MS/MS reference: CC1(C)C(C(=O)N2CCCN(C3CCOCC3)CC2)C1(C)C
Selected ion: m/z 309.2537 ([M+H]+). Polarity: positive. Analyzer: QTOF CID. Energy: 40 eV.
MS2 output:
69.070 4
83.086 5
97.101 29
101.108 9
113.108 8
125.096 100
142.122 2
185.165 70
Collision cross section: 177.9
